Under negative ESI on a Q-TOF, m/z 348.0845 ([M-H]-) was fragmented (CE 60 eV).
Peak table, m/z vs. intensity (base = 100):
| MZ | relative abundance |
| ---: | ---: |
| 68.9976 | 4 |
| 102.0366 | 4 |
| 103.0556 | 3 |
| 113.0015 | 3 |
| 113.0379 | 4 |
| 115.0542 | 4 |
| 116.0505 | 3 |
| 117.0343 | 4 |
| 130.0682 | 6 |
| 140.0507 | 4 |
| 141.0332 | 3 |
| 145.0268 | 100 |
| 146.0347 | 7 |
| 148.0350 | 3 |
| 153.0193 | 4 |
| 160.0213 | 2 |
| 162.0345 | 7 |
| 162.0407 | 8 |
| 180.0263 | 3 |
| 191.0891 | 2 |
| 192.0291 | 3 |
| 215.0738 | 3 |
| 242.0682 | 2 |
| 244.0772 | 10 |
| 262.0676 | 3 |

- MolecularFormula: C18H14F3NO3
- Translate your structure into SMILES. O=C(O)c1ccc2c(c1)CN(C(=O)c1ccccc1C(F)(F)F)CC2
